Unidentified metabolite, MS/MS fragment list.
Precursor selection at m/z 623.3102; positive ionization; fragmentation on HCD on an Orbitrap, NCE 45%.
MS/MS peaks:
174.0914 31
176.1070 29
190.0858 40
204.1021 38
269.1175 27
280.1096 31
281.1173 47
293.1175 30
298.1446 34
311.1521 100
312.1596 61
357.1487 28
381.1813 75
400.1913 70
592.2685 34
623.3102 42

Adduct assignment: [M+H]+
From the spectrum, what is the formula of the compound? C38H42N2O6
Identify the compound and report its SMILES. COc1cc2c3c(c1OC)Oc1ccc(cc1)CC1c4c(cc(OC)c(OC)c4Oc4ccc(cc4)CC3N(C)CC2)CCN1C
Library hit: Cycleanine
Which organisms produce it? Stephania cephalantha, Stephania rotunda, Stephania glabra and 22 more
